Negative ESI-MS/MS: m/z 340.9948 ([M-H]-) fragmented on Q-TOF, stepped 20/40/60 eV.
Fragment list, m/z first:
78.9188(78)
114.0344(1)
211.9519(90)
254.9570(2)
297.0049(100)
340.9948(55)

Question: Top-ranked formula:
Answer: C13H12BrFN2O3
Question: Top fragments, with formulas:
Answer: 297.0049 C12H11BrFN2O-, 211.9519 C8H4BrFN-, 78.9188 Br-
Question: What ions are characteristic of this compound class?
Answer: 78.9188 = bromide
Question: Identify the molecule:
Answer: (2S)-2-[(5-bromo-4-fluoro-1H-indol-2-yl)formamido]butanoic acid
Question: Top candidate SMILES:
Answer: CCC(NC(=O)c1cc2c(F)c(Br)ccc2[nH]1)C(=O)O
